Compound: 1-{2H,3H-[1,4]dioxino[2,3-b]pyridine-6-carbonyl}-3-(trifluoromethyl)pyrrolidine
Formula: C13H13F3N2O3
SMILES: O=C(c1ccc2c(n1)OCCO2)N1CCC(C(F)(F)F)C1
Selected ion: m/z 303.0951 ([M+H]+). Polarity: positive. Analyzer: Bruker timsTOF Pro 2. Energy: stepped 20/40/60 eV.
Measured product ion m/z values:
INTENSE (over 30%)	136.040 [C7H6NO2+], 164.035 [C8H6NO3+], 303.096 [C13H14F3N2O3+]
MODERATE (5 to 30%)	80.013 [C4H2NO+]
Ion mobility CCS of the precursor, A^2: 160.5
